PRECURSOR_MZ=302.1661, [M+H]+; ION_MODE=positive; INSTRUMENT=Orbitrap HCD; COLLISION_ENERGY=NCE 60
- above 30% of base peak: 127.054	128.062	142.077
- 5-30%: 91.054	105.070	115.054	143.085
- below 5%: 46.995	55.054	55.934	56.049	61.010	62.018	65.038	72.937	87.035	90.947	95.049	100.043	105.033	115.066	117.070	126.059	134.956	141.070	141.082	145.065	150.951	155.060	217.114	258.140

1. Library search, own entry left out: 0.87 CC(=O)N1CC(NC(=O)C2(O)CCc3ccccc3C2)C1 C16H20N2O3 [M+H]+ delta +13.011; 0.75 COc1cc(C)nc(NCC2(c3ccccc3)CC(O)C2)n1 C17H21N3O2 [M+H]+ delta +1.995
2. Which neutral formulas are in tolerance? C17H20FN3O (-0.7 ppm), C19H24ClN (-3.0 ppm), C12H20F5N3 (+3.6 ppm), C14H21F2N3O2 (-4.5 ppm); 9 CHNOPSFCl formulas within 5 ppm
3. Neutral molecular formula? C17H20FN3O
4. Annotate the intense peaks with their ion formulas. 145.065 C10H9O+; 143.085 C11H11+; 142.077 C6H9FN3+; 128.062 C5H7FN3+; 127.054 C10H7+; 115.054 C9H7+; 105.070 C8H9+; 91.054 C7H7+
5. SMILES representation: CCc1ncnc(NCC2(c3ccccc3)CC(O)C2)c1F
